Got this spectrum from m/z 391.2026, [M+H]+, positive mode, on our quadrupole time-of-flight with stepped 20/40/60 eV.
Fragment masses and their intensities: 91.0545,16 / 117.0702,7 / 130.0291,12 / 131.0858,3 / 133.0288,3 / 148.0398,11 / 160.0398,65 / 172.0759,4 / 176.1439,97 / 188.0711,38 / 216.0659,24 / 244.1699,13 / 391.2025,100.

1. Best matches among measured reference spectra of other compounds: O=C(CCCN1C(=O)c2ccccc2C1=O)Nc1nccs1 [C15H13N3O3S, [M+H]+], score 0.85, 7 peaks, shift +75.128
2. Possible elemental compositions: C17H26N8OS (+0.8 ppm), C24H26N2O3 (+2.5 ppm), C14H24F6N6 (-3.4 ppm), C17H23FN8O2 (+6.5 ppm), C14H30N8OS2 (-7.9 ppm); 82 CHNOPSFCl formulas within 10 ppm
3. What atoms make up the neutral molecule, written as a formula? C24H26N2O3
4. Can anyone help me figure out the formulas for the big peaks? 244.1699 C16H22NO+, 216.0659 C12H10NO3+, 188.0711 C11H10NO2+, 176.1439 C12H18N+, 160.0398 C9H6NO2+, 148.0398 C8H6NO2+, 130.0291 C8H4NO+, 91.0545 C7H7+
5. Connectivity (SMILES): O=C(CCCN1C(=O)c2ccccc2C1=O)N1CCC(Cc2ccccc2)CC1
